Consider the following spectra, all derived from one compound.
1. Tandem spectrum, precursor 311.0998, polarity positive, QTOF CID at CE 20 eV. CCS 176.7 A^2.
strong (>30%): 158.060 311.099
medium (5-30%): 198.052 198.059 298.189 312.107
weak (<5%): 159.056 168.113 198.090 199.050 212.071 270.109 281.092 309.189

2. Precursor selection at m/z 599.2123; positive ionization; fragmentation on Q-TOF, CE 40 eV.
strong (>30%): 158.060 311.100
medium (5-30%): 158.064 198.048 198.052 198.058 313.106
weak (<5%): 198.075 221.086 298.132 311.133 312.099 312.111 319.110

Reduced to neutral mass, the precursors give 288.1106 from 311.0998 as [M+Na]+, 288.1115 from 599.2123 as [2M+Na]+.
{"formula": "C15H16N2O4", "fragments": "from the [M+Na]+ precursor, 159.056 C9H7N2O+, 158.060 C10H8NO+", "smiles": "C1COCC(C(=O)O)N1C(=O)c1cn(C)c2ccccc12", "name": "4-(1-methyl-1H-indole-3-carbonyl)morpholine-3-carboxylic acid"}
